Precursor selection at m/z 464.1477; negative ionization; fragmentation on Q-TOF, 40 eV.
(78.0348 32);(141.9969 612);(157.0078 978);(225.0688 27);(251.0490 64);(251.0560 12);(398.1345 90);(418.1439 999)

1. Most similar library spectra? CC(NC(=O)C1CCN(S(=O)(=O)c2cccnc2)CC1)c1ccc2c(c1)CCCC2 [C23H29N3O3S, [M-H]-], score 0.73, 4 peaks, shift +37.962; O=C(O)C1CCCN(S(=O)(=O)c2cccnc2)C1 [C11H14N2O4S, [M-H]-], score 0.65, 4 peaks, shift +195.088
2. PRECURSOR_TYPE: [M+HCOO]-
3. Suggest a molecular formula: C18H24F3N3O3S
4. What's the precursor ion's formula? C19H25F3N3O5S-
5. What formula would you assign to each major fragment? 418.1439 C18H23F3N3O3S-, 398.1345 C18H22F2N3O3S-, 157.0078 C5H5N2O2S-, 141.9969 C5H4NO2S-, 78.0348 C5H4N-
6. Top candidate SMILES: O=C(NC1CCC(C(F)(F)F)CC1)C1CCN(S(=O)(=O)c2cccnc2)CC1
